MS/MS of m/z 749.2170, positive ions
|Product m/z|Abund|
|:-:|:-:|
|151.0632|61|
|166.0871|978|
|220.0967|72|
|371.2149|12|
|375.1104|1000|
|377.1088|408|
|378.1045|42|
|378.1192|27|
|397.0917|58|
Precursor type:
[2M+H]+
Which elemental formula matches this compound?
C19H19ClN2O4
Best-matching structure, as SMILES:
C1(=O)CC(C(=O)Nc2ccc(Cl)cc2)CN1c1ccc(OC)cc1OC
What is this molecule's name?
N-(4-chlorophenyl)-1-(2,4-dimethoxyphenyl)-5-oxopyrrolidine-3-carboxamide
Instrument:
Bruker timsTOF Pro 2
Which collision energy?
20/40/60 eV combined
CCS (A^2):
276.3
